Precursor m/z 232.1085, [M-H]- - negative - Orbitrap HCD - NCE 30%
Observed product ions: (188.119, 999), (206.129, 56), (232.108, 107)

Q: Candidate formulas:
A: C7H16ClN7 (+0.9 ppm), C12H15N3O2 (-2.8 ppm), C7H15F4N3O (+2.8 ppm)
Q: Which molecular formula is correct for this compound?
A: C12H15N3O2
Q: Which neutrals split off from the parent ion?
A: CO2 (carbon dioxide) to 188.119
Q: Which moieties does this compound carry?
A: carboxylic acid, pyridine, pyrazole
Q: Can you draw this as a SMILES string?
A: Cn1nc(C(C)(C)C)c2cc(C(=O)O)cnc21
